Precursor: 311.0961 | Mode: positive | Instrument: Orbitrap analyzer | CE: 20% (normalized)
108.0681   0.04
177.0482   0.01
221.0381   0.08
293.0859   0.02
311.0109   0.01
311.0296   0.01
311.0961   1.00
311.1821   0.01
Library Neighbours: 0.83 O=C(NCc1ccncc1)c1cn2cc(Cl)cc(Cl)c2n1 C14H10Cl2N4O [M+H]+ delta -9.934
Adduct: [M+H]+
Neutral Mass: 310.0888
Formula: C16H14N4OS
Precursor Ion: C16H15N4OS+
Fragments: 108.0681 C6H8N2+
Smiles: O=C(NCc1ccncc1)c1csc(Nc2ccccc2)n1
